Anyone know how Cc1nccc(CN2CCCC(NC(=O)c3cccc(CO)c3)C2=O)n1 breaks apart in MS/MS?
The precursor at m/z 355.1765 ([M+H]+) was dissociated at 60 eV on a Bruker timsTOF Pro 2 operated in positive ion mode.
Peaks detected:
ProductMz          Relative intensity ion
77.039             5                  C6H5+
89.039             100                C7H5+
107.050            17                 C7H7O+
108.069            5                  C6H8N2+
135.045            35                 C8H7O2+
176.118            3                  C10H14N3+
